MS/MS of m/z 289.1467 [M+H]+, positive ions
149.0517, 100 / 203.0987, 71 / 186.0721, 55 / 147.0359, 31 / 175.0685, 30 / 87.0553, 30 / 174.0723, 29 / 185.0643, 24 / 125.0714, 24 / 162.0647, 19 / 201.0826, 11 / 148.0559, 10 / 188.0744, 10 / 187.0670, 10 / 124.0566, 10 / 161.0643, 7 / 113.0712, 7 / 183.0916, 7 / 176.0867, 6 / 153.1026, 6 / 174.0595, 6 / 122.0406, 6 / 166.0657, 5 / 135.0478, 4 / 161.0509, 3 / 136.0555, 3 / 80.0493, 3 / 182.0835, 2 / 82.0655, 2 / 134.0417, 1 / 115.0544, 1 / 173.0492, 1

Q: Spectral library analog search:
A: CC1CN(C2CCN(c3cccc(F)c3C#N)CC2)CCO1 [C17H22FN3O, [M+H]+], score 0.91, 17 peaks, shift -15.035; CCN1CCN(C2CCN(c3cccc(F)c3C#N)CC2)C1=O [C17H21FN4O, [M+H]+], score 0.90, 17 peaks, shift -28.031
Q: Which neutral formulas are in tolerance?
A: C15H17FN4O (+2.7 ppm), C15H20N4S (-5.0 ppm), C14H21FO5 (+7.4 ppm), C8H14F2N10 (+8.1 ppm); 22 CHNOPSFCl formulas within 10 ppm
Q: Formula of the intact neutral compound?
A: C15H17FN4O
Q: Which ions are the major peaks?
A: 203.0987 C12H12FN2+, 186.0721 C12H9FN+, 185.0643 C12H8FN+, 175.0685 C10H8FN2+, 174.0723 C11H9FN+, 149.0517 C8H6FN2+, 147.0359 C8H4FN2+, 87.0553 C3H7N2O+
Q: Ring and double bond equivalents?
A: 9
Q: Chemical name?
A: 2-fluoro-6-[4-(2-oxoimidazolidin-1-yl)piperidin-1-yl]benzonitrile
Q: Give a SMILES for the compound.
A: N#Cc1c(F)cccc1N1CCC(N2CCNC2=O)CC1
Q: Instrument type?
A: Bruker timsTOF Pro 2
Q: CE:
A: 40 eV
Q: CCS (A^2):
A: 160.3
